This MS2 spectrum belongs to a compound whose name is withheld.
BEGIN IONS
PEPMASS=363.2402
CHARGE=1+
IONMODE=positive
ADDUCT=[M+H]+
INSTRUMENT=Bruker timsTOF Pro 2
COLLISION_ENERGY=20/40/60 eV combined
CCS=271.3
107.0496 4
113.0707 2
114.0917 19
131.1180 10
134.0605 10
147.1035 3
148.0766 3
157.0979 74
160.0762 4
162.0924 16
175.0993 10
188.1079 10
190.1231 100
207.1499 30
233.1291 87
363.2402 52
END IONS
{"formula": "C19H30N4O3", "smiles": "COc1cccc(N2CCCC(NC(=O)NCCN3CCOCC3)C2)c1"}
